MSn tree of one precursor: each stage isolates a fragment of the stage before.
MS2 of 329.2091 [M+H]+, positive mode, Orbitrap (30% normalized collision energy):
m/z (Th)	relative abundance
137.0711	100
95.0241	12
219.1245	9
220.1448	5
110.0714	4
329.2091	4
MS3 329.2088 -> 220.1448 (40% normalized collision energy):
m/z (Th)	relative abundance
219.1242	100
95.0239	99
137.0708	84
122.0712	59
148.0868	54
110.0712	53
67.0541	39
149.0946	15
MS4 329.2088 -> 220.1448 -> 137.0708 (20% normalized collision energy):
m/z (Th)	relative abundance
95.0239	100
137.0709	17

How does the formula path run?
C17H25N6O+ -(C5H7N3)-> C12H18N3O+ -(C5H9N)-> C7H9N2O+
What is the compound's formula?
C17H24N6O
Name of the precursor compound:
N-methyl-N-{1-[1-(propan-2-yl)-1H-pyrazole-4-carbonyl]piperidin-4-yl}pyridazin-3-amine
Connectivity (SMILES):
CC(C)n1cc(C(=O)N2CCC(N(C)c3cccnn3)CC2)cn1
